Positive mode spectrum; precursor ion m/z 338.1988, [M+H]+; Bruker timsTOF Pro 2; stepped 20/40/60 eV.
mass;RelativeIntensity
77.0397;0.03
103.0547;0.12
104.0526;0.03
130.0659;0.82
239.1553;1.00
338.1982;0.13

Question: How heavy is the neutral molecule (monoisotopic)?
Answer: 337.1903
Question: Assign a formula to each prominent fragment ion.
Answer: 239.1553 C16H19N2+, 130.0659 C9H8N+, 103.0547 C8H7+, 77.0397 C6H5+
Question: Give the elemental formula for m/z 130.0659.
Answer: C9H8N+
Question: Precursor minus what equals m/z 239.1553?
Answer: C3H5N3O
Question: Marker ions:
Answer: 77.0397 = phenyl
Question: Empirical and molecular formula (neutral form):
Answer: C19H23N5O
Question: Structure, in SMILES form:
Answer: Cc1cc(CN2CCC(C3CC3)C2c2n[nH]c(=O)n2C)ccc1C#N
